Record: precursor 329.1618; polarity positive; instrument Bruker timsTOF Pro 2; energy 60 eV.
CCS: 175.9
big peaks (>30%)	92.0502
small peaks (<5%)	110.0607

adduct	[M+H]+
formula	C17H20N4O3
precursor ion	C17H21N4O3+
rdbe	10
smiles	Cc1cccc(C(=O)N2CCOC(C)C2c2nc(C3CC3)no2)n1
